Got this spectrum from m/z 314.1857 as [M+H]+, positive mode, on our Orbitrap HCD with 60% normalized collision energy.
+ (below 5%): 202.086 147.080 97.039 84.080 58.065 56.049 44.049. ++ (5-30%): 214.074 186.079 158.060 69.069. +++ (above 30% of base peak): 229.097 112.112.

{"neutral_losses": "C5H11N (piperidine) to 229.097", "formula": "C18H23N3O2", "smiles": "COc1ccc(-c2cc(=O)n(CCN3CCCCC3)cn2)cc1"}
